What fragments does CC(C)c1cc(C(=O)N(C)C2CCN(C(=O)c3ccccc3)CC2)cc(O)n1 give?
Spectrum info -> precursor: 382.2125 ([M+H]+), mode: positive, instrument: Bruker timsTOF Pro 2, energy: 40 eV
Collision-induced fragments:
105.0341  1.00 C7H5O+
77.0393  0.14 C6H5+
188.1080  0.10 C12H14NO+
164.0715  0.03 C9H10NO2+
CCS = 189.0
